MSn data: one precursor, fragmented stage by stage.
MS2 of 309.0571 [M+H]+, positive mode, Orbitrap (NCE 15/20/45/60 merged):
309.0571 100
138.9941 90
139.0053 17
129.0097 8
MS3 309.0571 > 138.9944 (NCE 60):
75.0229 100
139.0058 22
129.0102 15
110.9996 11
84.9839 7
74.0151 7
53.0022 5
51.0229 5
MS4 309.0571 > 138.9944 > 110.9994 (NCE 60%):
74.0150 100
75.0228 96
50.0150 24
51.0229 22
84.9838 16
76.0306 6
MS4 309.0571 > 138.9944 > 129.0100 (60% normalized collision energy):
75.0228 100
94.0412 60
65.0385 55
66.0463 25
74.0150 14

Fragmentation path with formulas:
C13H14ClN4OS+ -(C6H10N4S)-> C7H4ClO+ -(CO)-> C6H4Cl+
formula	C13H13ClN4OS
smiles	CSc1nnc2n1CCCN2C(=O)c1ccc(Cl)cc1
